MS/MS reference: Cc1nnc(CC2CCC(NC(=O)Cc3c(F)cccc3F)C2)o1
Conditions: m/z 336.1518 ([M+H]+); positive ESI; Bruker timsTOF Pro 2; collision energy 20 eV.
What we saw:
336.153  100 = C17H20F2N3O2+
165.103  71 = C9H13N2O+
182.129  52 = C9H16N3O+
211.068  8
126.092  4 = C7H12NO+
127.036  2 = C7H5F2+
172.056  2 = C11H7FN+
Collision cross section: 175.5
